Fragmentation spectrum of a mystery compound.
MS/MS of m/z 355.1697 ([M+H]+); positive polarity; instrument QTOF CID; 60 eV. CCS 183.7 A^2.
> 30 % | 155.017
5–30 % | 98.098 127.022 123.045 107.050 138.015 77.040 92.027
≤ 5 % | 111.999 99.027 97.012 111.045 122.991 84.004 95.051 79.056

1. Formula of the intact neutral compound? C17H26N2O4S
2. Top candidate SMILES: COc1ccc(S(=O)(=O)CC(C)C(=O)NCCC2CCNC2)cc1
